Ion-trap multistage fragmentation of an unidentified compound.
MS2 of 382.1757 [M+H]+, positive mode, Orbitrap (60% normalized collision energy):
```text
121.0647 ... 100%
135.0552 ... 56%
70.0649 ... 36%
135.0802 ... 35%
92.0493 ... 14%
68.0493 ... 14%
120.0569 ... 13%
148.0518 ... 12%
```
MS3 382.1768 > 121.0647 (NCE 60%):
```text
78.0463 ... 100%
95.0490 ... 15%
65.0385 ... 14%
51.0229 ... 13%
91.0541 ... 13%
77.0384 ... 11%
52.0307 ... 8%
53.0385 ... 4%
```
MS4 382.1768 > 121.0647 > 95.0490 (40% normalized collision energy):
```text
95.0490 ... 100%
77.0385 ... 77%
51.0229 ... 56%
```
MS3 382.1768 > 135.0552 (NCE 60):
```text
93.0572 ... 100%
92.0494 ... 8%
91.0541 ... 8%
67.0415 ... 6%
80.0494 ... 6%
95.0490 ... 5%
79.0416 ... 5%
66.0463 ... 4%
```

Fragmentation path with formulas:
C21H24N3O4+ -(C13H15N3O3)-> C8H9O+ -(C2H2)-> C6H7O+
C21H24N3O4+ -(C14H17NO3)-> C7H7N2O+
{"formula": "C21H23N3O4", "smiles": "COc1ccc(C2C(C(=O)NCc3ccncc3)OCC(=O)N2C2CC2)cc1"}
